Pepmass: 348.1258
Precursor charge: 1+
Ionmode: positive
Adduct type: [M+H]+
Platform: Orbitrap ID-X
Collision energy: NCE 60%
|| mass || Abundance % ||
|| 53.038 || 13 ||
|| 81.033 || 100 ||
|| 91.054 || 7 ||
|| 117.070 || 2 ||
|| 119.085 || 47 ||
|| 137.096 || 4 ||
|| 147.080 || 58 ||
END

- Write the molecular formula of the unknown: C18H21NO4S
- Proposed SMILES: Cc1cc(C)c(C(=O)N2CC(S(=O)(=O)Cc3ccco3)C2)c(C)c1
